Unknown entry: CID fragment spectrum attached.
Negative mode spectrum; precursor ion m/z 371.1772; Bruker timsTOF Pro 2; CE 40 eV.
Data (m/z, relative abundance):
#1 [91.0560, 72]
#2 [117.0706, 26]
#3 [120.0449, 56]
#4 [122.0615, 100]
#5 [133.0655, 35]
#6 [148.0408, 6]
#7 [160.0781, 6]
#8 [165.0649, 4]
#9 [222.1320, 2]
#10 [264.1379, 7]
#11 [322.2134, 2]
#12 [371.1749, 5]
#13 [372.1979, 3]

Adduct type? [M-H]-
Anyone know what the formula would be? C24H24N2O2
Compound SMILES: O=C(CCc1ccc(=O)[nH]c1)NC(c1ccccc1)C1CC1c1ccccc1
